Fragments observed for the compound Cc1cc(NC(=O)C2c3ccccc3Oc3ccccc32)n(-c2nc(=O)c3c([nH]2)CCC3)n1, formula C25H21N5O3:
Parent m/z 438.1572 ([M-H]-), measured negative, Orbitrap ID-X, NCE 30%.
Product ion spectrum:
<peaks>
- {315.1129, 96}
- {256.0829, 341} "C12H10N5O2-"
- {230.1036, 429}
- {181.0649, 999}
</peaks>
